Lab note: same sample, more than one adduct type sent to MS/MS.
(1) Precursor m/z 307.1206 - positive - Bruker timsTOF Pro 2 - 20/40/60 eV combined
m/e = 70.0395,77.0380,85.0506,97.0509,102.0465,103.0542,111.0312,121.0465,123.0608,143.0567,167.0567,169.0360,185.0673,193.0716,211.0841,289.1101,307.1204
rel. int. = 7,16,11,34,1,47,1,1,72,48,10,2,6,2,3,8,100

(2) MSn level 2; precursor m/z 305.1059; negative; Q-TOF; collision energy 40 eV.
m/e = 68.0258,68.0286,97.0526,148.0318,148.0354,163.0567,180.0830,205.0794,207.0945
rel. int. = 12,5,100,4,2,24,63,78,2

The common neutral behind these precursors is 306.1133 from 307.1206 as [M+H]+, 306.1132 from 305.1059 as [M-H]-.
1. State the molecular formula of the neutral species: C14H15FN4O3
2. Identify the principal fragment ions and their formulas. from the [M-H]- precursor, 180.0830 C10H11FNO-; 163.0567 C10H8FO-; 68.0286 C4H4O-; 68.0258 C2H2N3-
3. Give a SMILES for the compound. O=C(O)Cn1cnc(NC(=O)CC(C)c2ccc(F)cc2)n1
